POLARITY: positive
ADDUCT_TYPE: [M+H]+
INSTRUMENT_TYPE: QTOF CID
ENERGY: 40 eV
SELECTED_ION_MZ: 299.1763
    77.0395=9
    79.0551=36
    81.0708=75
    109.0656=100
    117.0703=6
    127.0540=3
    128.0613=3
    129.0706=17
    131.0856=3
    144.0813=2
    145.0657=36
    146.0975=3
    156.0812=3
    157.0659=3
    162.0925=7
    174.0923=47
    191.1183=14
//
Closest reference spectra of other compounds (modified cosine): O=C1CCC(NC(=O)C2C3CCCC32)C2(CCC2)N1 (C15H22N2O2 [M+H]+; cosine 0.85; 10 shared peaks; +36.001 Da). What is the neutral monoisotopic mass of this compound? 298.1681. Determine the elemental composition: C18H22N2O2. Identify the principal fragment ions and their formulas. 191.1183 C11H15N2O+, 174.0923 C11H12NO+, 145.0657 C10H9O+, 129.0706 C10H9+, 109.0656 C7H9O+, 81.0708 C6H9+, 79.0551 C6H7+, 77.0395 C6H5+. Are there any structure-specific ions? 77.0395 = phenyl. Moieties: amide; benzene ring; pyrrolidine. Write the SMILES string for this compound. NC(=O)C1CN(C(=O)C2C3CCCC32)CC1c1ccccc1.
